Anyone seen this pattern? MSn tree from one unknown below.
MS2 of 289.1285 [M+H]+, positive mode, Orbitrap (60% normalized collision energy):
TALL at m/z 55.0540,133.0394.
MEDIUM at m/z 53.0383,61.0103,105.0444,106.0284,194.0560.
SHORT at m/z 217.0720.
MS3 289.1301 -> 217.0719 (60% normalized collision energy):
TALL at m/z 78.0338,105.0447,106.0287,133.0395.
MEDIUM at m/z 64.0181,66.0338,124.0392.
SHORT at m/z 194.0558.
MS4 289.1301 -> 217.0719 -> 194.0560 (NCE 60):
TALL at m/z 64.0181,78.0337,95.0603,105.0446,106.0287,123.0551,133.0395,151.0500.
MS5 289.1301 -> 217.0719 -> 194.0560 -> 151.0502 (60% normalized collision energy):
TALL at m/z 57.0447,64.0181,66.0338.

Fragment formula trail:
C14H17N4O3+ -(C4H8O)-> C10H9N4O2+
What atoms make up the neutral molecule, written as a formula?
C14H16N4O3
Connectivity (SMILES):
CN(CC1CC1)C(=O)c1ccc2c(=O)[nH]c(=O)n(C)c2n1
